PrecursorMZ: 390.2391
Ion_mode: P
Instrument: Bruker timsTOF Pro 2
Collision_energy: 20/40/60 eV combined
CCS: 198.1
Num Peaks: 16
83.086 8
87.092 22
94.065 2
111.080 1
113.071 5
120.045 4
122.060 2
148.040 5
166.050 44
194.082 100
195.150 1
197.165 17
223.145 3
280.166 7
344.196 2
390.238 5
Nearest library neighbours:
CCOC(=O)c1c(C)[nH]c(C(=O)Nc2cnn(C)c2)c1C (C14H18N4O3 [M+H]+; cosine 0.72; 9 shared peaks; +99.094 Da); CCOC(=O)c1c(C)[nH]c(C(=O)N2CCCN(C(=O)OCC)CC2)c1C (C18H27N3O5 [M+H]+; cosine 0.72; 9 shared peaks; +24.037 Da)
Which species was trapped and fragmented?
[M+H]+
Give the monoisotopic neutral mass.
389.2315
Formula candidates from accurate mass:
C21H31N3O4 (+0.9 ppm), C19H36NO5P (-3.3 ppm), C24H33ClFN (+8.4 ppm), C18H32F5NO2 (-9.0 ppm); 41 CHNOPSFCl formulas within 10 ppm
Formula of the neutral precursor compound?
C21H31N3O4
Compound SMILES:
CCOC(=O)c1c(C)[nH]c(C(=O)N2CCN(C(=O)CC3CCCC3)CC2)c1C
